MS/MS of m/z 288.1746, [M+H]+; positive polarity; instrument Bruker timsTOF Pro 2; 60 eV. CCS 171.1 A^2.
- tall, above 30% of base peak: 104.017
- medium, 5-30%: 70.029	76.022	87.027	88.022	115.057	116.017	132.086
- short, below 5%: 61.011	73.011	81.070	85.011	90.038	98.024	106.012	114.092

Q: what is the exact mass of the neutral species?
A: 287.1667
Q: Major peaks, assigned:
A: 132.086 C6H14NS+; 116.017 C4H6NOS+; 115.057 C6H11S+; 104.017 C3H6NOS+; 88.022 C3H6NS+; 87.027 C4H7S+; 76.022 C2H6NS+; 70.029 C3H4NO+
Q: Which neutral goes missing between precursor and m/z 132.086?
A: C7H12N2O2
Q: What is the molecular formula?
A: C13H25N3O2S
Q: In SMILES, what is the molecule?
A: CCCNC(=O)CCNC(=O)N1CCSCCC1C
